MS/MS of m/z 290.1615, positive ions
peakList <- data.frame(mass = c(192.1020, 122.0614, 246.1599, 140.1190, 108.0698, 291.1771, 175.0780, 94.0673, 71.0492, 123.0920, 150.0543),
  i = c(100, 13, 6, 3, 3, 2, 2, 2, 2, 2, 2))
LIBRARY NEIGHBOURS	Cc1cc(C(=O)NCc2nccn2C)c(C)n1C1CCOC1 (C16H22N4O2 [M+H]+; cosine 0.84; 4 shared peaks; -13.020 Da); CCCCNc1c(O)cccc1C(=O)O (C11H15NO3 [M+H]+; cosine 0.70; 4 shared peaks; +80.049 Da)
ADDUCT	[M+H]+
FORMULA	C14H19N5O2
SMILES	Cc1cc(C(=O)NCc2nnc[nH]2)c(C)n1C1CCOC1
NAME	2,5-dimethyl-1-(oxolan-3-yl)-N-[(4H-1,2,4-triazol-3-yl)methyl]-1H-pyrrole-3-carboxamide
INSTRUMENT	Bruker timsTOF Pro 2
COLLISION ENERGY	20/40/60 eV combined
